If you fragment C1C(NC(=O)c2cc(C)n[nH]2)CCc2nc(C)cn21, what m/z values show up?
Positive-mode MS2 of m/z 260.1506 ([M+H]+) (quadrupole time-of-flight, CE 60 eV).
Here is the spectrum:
Small peaks (≤ 5 %): 78.035 [C5H4N+], 80.051 [C5H6N+], 93.058 [C6H7N+], 94.066 [C6H8N+], 107.061 [C6H7N2+], 118.053 [C7H6N2+], 132.069 [C8H8N2+]. Mid-size peaks (5–30 %): 81.046 [C4H5N2+], 83.061 [C4H7N2+], 97.076 [C5H9N2+], 109.077 [C6H9N2+], 119.061 [C7H7N2+], 178.098 [C9H12N3O+]. Big peaks (> 30 %): 95.061 [C5H7N2+], 96.069 [C5H8N2+], 109.040 [C5H5N2O+], 120.069 [C7H8N2+], 133.077 [C8H9N2+], 135.092 [C8H11N2+].
